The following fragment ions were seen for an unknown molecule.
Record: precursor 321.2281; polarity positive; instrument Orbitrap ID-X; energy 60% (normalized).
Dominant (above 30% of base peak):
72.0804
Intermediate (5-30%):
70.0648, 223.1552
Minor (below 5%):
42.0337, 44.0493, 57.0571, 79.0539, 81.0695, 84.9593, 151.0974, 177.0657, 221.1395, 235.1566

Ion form [M+H]+; neutral M computed as 321.2281 - 1.0073 = 320.2208.
Accurate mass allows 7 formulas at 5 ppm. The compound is C17H28N4O2 (-1.3 ppm, 6 rings plus double bonds).
Peak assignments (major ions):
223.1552 C11H19N4O+, loss of C6H10O
81.0695 C6H9+, loss of C11H20N4O2
72.0804 C4H10N+, loss of C13H19N3O2
70.0648 C4H8N+, loss of C13H21N3O2; pyrrolinium (proline/pyrrolidine immonium)
44.0493 C2H6N+, loss of C15H23N3O2
Each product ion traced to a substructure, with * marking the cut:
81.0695 *CCCC(*)(C)C
72.0804 *CCN(C)C
70.0648 *CCN(C)C
We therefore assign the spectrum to CN(C)CCOc1cc(CNC(=O)N2CCCC2(C)C)ccn1, a compound of formula C17H28N4O2.
